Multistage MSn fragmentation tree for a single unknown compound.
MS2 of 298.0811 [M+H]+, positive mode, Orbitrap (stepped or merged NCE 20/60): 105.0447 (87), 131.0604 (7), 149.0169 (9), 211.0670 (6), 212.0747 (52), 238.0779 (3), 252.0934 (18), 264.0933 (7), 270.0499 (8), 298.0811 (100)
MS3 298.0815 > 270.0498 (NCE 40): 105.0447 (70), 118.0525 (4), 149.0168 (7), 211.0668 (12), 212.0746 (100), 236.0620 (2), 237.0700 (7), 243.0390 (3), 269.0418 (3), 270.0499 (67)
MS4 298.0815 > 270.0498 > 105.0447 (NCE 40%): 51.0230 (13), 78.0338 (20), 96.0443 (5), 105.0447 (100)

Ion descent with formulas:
C16H13FN3S+ -(C2H4)-> C14H9FN3S+
1. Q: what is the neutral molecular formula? C16H12FN3S
2. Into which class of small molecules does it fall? Azoles / Imidazoles
3. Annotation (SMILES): c1(-c2ccc(F)cc2)nc2n(c1-c1ccncc1)CCS2
